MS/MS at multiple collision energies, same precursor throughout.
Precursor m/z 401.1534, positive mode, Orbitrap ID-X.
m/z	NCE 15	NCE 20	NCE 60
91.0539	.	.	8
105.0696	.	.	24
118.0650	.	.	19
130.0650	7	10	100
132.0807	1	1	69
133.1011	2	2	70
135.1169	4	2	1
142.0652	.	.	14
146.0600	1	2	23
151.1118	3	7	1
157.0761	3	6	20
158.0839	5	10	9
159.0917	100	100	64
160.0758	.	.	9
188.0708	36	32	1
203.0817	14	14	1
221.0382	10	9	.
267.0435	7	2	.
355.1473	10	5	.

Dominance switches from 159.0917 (C10H11N2+) to 130.0650 (C9H8N+) across the collision energy range.
Adduct: [M+H]+
Formula: C21H24N2O4S
Smiles: Cc1c(C)cc(C)c(C)c1S(=O)(=O)NC(Cc1c[nH]c2ccccc12)C(=O)O
